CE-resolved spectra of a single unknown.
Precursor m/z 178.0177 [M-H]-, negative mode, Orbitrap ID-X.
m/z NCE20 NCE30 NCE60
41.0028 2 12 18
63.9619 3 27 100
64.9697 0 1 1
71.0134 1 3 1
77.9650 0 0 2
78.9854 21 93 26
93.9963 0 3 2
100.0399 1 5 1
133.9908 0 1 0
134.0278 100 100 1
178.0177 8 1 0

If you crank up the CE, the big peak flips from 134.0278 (C4H8NO2S-) to 63.9619 (O2S-).
Fragments: 134.0278 C4H8NO2S-; 78.9854 CH3O2S-; 63.9619 O2S-; 41.0028 C2HO-
Formula: C5H9NO4S
Smiles: CS(=O)(=O)N1CC(C(=O)O)C1
